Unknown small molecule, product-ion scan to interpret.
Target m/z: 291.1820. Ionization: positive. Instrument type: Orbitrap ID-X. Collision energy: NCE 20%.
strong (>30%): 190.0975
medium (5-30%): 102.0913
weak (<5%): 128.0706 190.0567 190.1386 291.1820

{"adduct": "[M+H]+", "neutral_mass": "290.1743", "precursor_ion": "C15H23N4O2+", "fragments": "190.0975 C10H12N3O+, 102.0913 C5H12NO+", "formula": "C15H22N4O2", "rdbe": "7", "groups": "methoxy; urea; pyridine; pyrrolidine", "name": "(3S)-3-methoxy-N-[1-(pyridin-2-yl)pyrrolidin-3-yl]pyrrolidine-1-carboxamide", "smiles": "COC1CCN(C(=O)NC2CCN(c3ccccn3)C2)C1"}
